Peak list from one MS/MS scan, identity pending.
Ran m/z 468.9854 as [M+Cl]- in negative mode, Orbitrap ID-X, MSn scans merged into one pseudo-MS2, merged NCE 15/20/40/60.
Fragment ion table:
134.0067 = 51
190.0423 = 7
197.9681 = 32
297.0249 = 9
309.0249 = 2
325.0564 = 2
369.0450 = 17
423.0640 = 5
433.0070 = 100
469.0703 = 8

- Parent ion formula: C19H15Cl2N2O4S2-
- Neutral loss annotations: ClH (hydrogen chloride) to 433.0070
- What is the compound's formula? C19H15ClN2O4S2
- Sum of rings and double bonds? 13
- Ontology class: Organoheterocyclic compounds / Benzothiazoles
- SMILES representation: c12cc(Cl)ccc1n(S(=O)(=O)c1ccc3ncsc3c1)c(CCCC(=O)O)c2
- Structure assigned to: Lanifibranor
